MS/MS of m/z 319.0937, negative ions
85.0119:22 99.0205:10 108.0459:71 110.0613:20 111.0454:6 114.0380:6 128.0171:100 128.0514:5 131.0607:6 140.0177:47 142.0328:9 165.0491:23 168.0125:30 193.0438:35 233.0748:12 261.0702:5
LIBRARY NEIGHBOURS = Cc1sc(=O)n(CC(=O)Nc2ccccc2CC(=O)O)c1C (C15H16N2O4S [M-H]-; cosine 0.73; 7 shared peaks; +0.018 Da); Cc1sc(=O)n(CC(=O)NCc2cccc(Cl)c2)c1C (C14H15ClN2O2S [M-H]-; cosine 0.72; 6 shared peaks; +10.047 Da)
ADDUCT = [M-H]-
FORMULA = C13H18F2N2O3S
SMILES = Cc1sc(=O)n(CC(=O)NC2CCCC(F)(F)C2O)c1C
INSTRUMENT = Bruker timsTOF Pro 2
COLLISION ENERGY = 40 eV
CCS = 167.3
